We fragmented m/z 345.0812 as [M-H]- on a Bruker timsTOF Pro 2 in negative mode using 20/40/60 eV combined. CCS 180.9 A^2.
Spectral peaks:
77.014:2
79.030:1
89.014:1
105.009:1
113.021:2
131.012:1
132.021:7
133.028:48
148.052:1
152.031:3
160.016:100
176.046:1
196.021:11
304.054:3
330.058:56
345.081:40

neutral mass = 346.0877
precursor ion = C16H11F2N4O3-
fragments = 330.058 C15H8F2N4O3-, 196.021 C9H4F2NO2-, 160.016 C7H2N3O2-, 152.031 C8H4F2N-
neutral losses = CH3 (a methyl radical) to 330.058
formula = C16H12F2N4O3
rdbe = 12
groups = amide; benzene ring; pyridine; aryl fluoride
smiles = Cc1noc2ncc(NC(=O)CNC(=O)c3cc(F)cc(F)c3)cc12
